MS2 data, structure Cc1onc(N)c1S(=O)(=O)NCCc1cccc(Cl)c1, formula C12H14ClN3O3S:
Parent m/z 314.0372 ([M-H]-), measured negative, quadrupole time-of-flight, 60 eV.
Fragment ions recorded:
Dominant [30-100%]: 109.0396 97.0280 79.9804 66.0068
Intermediate [5-30%]: 135.0348 125.0265 125.0169 82.0286
Ion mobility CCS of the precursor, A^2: 180.7
